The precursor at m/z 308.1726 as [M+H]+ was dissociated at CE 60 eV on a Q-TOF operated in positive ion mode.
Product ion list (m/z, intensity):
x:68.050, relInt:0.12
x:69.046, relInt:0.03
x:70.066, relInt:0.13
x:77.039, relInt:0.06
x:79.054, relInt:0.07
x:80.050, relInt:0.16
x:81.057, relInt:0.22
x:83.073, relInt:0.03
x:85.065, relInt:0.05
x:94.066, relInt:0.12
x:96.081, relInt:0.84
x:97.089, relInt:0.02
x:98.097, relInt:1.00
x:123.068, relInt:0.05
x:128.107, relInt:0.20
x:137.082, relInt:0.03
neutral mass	307.1644
precursor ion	C14H22N5O3+
formula	C14H21N5O3
groups	amide; lactam; methoxy
smiles	COC1CCCCN(CC(=O)N2CCn3ncnc3C2)C1=O
